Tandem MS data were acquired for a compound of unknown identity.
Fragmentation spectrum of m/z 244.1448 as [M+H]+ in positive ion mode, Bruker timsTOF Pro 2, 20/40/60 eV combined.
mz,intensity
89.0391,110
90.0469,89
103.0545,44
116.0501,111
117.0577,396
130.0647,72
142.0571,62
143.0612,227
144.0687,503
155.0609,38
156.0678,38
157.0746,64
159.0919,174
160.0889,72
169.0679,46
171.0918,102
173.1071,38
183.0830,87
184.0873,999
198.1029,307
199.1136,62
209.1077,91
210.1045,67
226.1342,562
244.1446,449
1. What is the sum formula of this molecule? C14H17N3O
2. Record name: 1-{1-[(6-methylquinazolin-4-yl)amino]cyclopropyl}ethan-1-ol
3. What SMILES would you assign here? Cc1ccc2ncnc(NC3(C(C)O)CC3)c2c1
